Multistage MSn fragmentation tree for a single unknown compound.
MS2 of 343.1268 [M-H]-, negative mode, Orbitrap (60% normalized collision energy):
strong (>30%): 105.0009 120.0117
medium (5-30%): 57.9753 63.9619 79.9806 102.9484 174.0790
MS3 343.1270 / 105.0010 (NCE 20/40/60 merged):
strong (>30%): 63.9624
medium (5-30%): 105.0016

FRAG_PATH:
C14H23N4O2S2-, minus C11H18N4S gives C3H5O2S-
Question: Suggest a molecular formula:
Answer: C14H24N4O2S2
Question: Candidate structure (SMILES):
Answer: CC(C)(C)c1nnc(N2CCCC(NS(=O)(=O)C3CC3)C2)s1
